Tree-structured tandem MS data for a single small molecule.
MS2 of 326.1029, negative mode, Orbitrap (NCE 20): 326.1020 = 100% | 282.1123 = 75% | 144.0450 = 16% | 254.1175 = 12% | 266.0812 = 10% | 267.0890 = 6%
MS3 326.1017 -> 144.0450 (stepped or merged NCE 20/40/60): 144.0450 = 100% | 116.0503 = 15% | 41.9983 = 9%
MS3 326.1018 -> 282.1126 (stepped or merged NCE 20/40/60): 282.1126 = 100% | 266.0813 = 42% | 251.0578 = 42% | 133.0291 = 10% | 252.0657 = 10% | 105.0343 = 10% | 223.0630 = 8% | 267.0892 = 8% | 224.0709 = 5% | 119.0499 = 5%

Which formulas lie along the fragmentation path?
C18H16NO5- -(C9H10O4)-> C9H6NO-
C18H16NO5- -(CO2)-> C17H16NO3-
1. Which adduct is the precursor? [M-H]-
2. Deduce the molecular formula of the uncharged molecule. C18H17NO5
3. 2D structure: COc1ccc(C=CC(=O)Nc2ccccc2C(=O)O)cc1OC
4. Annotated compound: tranilast
